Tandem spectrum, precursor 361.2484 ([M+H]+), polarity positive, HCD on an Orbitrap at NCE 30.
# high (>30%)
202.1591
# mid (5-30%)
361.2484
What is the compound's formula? C21H32N2O3
What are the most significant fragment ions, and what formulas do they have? 202.1591 C14H20N+
In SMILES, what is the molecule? O=C(O)C(NC(=O)C(C)N1CCC(Cc2ccccc2)CC1)C(C)CC
